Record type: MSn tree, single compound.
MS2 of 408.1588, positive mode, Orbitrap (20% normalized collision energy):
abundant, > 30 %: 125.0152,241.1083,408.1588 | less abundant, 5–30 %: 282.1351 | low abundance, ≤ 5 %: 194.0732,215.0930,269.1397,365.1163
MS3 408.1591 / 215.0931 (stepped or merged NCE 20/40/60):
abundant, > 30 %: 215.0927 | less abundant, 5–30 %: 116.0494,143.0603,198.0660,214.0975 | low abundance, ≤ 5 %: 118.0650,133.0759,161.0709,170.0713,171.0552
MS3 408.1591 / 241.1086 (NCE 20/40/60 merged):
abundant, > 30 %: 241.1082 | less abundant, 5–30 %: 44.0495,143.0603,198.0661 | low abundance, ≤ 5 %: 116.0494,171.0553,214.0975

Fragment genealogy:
C22H23ClN5O+, minus C11H12ClN gives C11H11N4O+
C22H23ClN5O+, minus C9H10ClN gives C13H13N4O+
{"adduct": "[M+H]+", "formula": "C22H22ClN5O", "name": "4-[4-(4-chlorobenzyl)-1-piperazinyl]-7,9-dimethylpyrido[3',2':4,5]furo[3,2-d]pyrimidine", "smiles": "Cc1cc(C)c2c(n1)oc1c(N3CCN(Cc4ccc(Cl)cc4)CC3)ncnc12"}
